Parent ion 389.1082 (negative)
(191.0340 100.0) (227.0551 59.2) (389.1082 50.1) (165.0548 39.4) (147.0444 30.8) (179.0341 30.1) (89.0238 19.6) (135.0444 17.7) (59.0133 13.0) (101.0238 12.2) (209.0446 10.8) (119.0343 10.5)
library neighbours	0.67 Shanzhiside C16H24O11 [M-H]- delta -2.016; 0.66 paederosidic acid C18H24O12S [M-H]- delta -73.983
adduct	[M-H]-
candidate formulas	C16H22O11 (-1.9 ppm), C12H27ClN4O4S2 (-1.9 ppm), C15H25F3O4S2 (+2.2 ppm), C13H23FO12 (-4.8 ppm); 77 CHNOPSFCl formulas within 5 ppm
formula	C16H22O11
fragments	227.0551 C10H11O6-; 191.0340 C10H7O4-; 165.0548 C9H9O3-
np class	Terpenoids / Monoterpenoids
name	Monotropein
smiles	O=C(O)C1=COC(OC2OC(CO)C(O)C(O)C2O)C2C1C=CC2(O)CO
reported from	Pyrola elliptica, Galium mollugo, Pyrola japonica and 17 more
instrument	Orbitrap ID-X
collision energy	NCE 20%
